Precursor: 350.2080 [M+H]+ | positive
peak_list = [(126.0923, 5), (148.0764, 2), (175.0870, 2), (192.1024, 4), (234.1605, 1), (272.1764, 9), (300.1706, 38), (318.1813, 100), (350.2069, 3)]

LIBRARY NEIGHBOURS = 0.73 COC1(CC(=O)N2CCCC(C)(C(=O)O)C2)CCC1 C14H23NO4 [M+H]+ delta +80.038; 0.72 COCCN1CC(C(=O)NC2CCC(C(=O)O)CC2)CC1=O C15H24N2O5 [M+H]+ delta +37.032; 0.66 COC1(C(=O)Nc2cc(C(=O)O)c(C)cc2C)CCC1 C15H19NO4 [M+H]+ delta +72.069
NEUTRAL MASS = 349.2002
FORMULA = C18H27N3O4
FRAGMENTS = 318.1813 C17H24N3O3+; 300.1706 C17H22N3O2+; 272.1764 C16H22N3O+; 192.1024 C11H14NO2+; 126.0923 C7H12NO+
SMILES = O=C(C(O)C=C)N1CCC(Cc2nc(C3(OC)CCCC3)no2)CC1
INSTRUMENT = Bruker timsTOF Pro 2
COLLISION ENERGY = 20 eV
CCS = 176.1
